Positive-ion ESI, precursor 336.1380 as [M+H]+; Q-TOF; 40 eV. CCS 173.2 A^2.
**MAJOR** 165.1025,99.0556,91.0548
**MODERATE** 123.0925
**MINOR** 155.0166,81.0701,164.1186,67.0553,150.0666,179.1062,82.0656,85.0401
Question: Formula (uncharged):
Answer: C16H21N3O3S
Question: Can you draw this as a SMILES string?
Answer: Cc1nnc(CC2CCC(NS(=O)(=O)c3ccccc3C)C2)o1
